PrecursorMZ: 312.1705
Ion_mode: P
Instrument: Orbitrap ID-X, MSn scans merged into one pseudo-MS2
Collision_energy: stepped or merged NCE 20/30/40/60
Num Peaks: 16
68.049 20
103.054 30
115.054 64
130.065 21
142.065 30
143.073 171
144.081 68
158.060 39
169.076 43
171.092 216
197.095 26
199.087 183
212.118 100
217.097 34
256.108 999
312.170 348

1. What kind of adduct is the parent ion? [M+H]+
2. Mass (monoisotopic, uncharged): 311.1634
3. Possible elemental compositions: C18H21N3O2 (-0.5 ppm), C8H19F2N9O2 (+0.8 ppm), C11H21N9S (-2.7 ppm), C13H24F3N3S (-3.5 ppm), C15H22FN3O3 (-4.2 ppm); 13 CHNOPSFCl formulas within 5 ppm
4. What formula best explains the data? C18H21N3O2
5. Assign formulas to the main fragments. 256.108 C14H14N3O2+, 217.097 C12H13N2O2+, 212.118 C13H14N3+
6. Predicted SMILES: Cn1c(=O)c2c(-c3ccccc3)n(C(C)(C)C)cc2n(C)c1=O
